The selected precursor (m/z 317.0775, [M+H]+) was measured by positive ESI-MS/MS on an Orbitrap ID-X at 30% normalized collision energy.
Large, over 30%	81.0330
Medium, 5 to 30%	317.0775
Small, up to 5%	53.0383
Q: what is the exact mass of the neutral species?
316.0704
What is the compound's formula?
C16H16N2OS2
Molecular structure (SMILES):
CC1CCc2c(sc3ncnc(SCc4ccco4)c23)C1
